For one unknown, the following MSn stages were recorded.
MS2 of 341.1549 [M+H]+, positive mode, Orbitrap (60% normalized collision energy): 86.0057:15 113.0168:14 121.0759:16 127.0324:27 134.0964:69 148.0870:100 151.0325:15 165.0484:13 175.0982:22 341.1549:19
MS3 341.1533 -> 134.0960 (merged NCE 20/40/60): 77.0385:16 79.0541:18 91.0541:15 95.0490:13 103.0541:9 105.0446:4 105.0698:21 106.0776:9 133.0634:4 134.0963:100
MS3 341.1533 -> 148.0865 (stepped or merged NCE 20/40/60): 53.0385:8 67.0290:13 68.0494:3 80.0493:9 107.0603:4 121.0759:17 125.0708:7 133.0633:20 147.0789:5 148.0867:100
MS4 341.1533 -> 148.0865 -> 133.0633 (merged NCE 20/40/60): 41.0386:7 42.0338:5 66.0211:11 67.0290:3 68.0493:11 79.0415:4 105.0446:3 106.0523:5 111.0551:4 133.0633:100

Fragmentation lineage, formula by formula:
C17H21N6S+ -(C9H11N3S)-> C8H10N3+ -(CH3)-> C7H7N3+
What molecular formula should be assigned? C17H20N6S
Compound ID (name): 2-(5-{2,5-dimethylpyrazolo[1,5-a]pyrimidin-7-yl}-octahydropyrrolo[3,4-c]pyrrol-2-yl)-1,3-thiazole
Structural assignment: Cc1cc(N2CC3CN(c4nccs4)CC3C2)n2nc(C)cc2n1
